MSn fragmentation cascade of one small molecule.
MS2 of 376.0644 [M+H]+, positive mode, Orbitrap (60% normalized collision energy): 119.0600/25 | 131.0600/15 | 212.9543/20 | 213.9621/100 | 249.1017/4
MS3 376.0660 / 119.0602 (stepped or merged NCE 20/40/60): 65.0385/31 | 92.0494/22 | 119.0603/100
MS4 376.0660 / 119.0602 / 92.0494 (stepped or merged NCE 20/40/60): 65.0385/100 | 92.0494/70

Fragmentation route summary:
C17H19BrN3O2+, minus C10H12BrNO2 gives C7H7N2+, minus CHN gives C6H6N+
formula: C17H18BrN3O2
smiles: COc1cc(Br)cc(CNCc2nc3ccccc3[nH]2)c1OC
